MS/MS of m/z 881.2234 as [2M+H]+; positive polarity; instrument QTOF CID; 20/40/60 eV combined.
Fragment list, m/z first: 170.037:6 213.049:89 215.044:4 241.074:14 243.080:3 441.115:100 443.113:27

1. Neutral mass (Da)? 440.1074
2. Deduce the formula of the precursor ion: C44H43Cl2N8O4S2+
3. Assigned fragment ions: 213.049 C12H9N2S+, 170.037 C8H9ClNO+
4. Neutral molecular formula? C22H21ClN4O2S
5. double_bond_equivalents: 14
6. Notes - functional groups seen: amide, methoxy, tertiary amine, benzene ring, imidazole, thiazole, aryl chloride
7. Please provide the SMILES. COc1ccc(Cl)cc1NC(=O)CN(C)Cc1c(-c2ccccc2)nc2sccn12
